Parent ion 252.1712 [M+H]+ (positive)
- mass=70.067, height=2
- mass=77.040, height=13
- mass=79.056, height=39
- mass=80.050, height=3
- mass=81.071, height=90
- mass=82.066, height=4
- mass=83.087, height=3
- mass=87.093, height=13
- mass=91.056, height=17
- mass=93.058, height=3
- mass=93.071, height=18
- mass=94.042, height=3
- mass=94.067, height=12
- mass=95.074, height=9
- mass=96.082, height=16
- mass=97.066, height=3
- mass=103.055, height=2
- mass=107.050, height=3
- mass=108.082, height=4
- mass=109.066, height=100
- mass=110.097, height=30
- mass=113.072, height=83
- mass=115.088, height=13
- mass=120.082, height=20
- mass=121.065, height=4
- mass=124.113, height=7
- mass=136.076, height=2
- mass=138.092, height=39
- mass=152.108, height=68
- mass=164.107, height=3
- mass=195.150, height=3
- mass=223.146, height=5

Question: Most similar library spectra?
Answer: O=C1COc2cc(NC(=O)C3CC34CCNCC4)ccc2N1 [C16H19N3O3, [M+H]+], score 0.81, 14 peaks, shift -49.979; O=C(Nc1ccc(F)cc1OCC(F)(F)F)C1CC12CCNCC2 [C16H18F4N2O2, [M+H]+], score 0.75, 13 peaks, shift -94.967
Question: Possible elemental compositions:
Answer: C13H21N3O2 (+2.2 ppm), C10H22FN3O3 (-2.4 ppm), C12H26ClNO2 (-5.1 ppm), C8H22ClN7 (+5.6 ppm); 5 CHNOPSFCl formulas within 10 ppm
Question: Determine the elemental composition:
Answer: C13H21N3O2
Question: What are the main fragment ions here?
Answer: 152.108 C9H14NO+, 138.092 C8H12NO+, 113.072 C5H9N2O+, 109.066 C7H9O+, 81.071 C6H9+
Question: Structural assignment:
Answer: CC1C(=O)NCCN1C(=O)C1CC12CCNCC2
Question: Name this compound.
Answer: 4-{6-azaspiro[2.5]octane-1-carbonyl}-3-methylpiperazin-2-one
Question: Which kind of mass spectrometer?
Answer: Bruker timsTOF Pro 2
Question: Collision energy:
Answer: 40 eV
Question: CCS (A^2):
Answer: 161.0
